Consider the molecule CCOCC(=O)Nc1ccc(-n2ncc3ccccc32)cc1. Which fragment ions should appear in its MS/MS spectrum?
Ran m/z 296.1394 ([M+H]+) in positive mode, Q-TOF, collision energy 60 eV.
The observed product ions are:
strong (>30%): 194.084 [C13H10N2+] 193.076 [C13H9N2+] 167.072 181.076 166.066 192.069 [C13H8N2+] 182.083
medium (5-30%): 179.069 220.088 [C14H10N3+] 104.050 [C7H6N+] 207.081 208.087 [C13H10N3+] 139.055 206.076 93.058 [C6H7N+] 205.076 154.066 178.066 [C13H8N+] 209.095
Ion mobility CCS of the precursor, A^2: 178.0
